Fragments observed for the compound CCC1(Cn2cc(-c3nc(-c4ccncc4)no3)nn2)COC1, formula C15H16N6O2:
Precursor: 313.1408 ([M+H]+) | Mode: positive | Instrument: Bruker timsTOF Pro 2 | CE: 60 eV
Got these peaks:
mz = np.array([186.054,132.056,121.040,120.057,107.061,105.045,80.050,79.042,78.034])
ab = np.array([4,3,66,4,11,100,10,31,5])
Ion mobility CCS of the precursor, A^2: 187.2
